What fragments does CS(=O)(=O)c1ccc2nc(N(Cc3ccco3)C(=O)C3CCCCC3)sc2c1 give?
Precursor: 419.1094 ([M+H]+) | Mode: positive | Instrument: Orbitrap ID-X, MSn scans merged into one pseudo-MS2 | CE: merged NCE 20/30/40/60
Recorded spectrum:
mass:
53.039, 55.054, 81.033, 83.086, 212.119, 309.037, 419.109
norm. int.:
9, 4, 100, 8, 2, 8, 3
